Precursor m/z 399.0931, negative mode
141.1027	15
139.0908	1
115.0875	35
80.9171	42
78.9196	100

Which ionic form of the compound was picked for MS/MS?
[M+HCOO]-
Molecular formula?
C16H23BrN2O2
Major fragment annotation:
141.1027 C7H13N2O-; 115.0875 C5H11N2O-; 78.9196 Br-
DBE:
6
Propose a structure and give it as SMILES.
CC(=O)NC(C(=O)NC(C)Cc1ccc(Br)cc1)C(C)C
Instrument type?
Bruker timsTOF Pro 2
CE:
60 eV
CCS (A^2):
184.3
